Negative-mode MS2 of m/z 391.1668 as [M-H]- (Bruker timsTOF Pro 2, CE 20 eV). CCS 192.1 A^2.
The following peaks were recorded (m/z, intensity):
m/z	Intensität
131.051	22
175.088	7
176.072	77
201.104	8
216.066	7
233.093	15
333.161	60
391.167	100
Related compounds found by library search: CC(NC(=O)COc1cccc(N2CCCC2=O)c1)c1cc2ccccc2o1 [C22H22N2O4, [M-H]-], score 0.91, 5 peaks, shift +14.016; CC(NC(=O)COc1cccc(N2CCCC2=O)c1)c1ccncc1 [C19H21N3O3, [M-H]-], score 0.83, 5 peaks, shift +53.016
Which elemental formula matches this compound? C23H24N2O4
Formula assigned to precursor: C23H23N2O4-
Assign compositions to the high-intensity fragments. 333.161 C21H21N2O2-; 233.093 C12H13N2O3-; 216.066 C12H10NO3-; 201.104 C12H13N2O-; 176.072 C10H10NO2-; 175.088 C10H11N2O-; 131.051 C9H7O-
For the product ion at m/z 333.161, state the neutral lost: C2H2O2
SMILES: Cc1c(C(C)NC(=O)COc2cccc(N3CCCC3=O)c2)oc2ccccc12
